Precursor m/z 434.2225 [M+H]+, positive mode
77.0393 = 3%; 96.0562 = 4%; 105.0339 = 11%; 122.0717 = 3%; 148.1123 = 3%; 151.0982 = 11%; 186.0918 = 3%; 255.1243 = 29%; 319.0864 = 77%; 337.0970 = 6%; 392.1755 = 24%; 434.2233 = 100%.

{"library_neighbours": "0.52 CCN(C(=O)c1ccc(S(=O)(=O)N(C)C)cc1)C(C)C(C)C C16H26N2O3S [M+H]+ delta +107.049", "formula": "C21H31N5O3S", "groups": "amide, sulfonamide, benzene ring, piperidine", "smiles": "C(C)(C)n1cnnc1C1CCCN(S(=O)(=O)c2ccc(C(=O)N(CC)CC)cc2)C1", "instrument": "Bruker timsTOF Pro 2", "collision_energy": "20/40/60 eV combined", "ccs": "201.2"}
